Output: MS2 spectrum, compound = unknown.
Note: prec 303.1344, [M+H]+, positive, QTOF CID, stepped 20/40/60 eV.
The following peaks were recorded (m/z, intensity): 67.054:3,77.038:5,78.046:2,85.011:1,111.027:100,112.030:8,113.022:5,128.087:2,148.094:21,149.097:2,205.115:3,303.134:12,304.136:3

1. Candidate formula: C14H20F2N2OS
2. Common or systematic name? 2-(4,4-difluoro-3-methylpiperidin-1-yl)-N-[(3-methylthiophen-2-yl)methyl]acetamide
3. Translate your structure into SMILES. Cc1ccsc1CNC(=O)CN1CCC(F)(F)C(C)C1
